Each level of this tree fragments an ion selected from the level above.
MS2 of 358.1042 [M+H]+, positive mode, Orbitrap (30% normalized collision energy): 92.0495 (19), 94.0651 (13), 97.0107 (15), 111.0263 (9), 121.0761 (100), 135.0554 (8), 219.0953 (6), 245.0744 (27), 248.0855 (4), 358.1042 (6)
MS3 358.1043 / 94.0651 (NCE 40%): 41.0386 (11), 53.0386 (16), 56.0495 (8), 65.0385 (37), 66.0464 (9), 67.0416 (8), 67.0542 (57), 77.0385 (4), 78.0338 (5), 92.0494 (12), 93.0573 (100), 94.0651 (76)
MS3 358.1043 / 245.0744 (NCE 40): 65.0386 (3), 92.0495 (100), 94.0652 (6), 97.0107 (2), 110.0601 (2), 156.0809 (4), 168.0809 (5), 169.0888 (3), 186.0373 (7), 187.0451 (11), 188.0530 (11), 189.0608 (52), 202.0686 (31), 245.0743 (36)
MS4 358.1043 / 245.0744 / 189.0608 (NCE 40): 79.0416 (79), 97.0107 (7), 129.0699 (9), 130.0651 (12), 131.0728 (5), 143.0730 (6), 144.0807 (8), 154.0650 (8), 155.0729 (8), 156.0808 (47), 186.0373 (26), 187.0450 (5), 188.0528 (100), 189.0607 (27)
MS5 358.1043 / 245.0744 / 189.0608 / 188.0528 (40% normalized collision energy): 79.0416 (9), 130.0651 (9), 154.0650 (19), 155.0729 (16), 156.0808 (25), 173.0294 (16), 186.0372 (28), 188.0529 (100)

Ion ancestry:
C18H20N3OS2+, minus C12H12N2OS2 gives C6H8N+
C18H20N3OS2+, minus C5H7NS gives C13H13N2OS+
Identify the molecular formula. C18H19N3OS2
Deduced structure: O=C(NCc1cccs1)N(CCc1cccs1)Cc1cccnc1
